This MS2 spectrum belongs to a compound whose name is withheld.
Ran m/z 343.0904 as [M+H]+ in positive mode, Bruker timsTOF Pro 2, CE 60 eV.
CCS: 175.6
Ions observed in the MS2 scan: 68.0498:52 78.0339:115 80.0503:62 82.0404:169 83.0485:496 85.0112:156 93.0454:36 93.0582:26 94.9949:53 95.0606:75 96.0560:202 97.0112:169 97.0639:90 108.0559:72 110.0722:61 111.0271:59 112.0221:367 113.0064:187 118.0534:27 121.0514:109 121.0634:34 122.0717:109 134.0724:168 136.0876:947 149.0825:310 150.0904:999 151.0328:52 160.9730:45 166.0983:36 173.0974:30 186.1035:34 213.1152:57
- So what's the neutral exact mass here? 342.0820
- Assign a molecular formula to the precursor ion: C13H19N4O3S2+
- What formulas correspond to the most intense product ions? 149.0825 C7H9N4+, 136.0876 C7H10N3+, 134.0724 C7H8N3+, 122.0717 C6H8N3+, 97.0112 C5H5S+, 96.0560 C4H6N3+, 85.0112 C4H5S+, 82.0404 C3H4N3+
- How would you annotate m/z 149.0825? C7H9N4+
- What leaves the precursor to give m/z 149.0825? C6H10O3S2
- Which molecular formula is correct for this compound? C13H18N4O3S2
- Compute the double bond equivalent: 7
- Present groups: methoxy; sulfonamide; thiophene
- Translate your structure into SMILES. COCc1nc2n(n1)CCCC2NS(=O)(=O)c1ccc(C)s1
